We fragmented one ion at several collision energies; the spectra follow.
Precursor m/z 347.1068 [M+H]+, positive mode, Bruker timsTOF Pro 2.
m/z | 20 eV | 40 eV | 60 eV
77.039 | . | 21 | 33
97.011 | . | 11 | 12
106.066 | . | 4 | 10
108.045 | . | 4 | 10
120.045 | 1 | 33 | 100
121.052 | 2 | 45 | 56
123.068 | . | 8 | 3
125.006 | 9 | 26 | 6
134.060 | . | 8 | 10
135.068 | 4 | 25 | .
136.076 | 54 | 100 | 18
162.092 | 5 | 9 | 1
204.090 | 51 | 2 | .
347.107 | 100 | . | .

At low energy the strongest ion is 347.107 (C17H19N2O4S+), but at high energy 120.045 (C7H6NO+) outgrows it.
- For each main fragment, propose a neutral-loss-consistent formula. 204.090 C11H12N2O2+; 136.076 C8H10NO+; 135.068 C8H9NO+; 134.060 C8H8NO+; 125.006 C6H5OS+; 121.052 C7H7NO+; 120.045 C7H6NO+; 97.011 C5H5S+
- Provide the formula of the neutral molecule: C17H18N2O4S
- Best-matching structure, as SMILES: COc1ccccc1N1CCC(NS(=O)(=O)c2ccccc2)C1=O
- Which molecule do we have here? N-[1-(2-methoxyphenyl)-2-oxopyrrolidin-3-yl]benzenesulfonamide
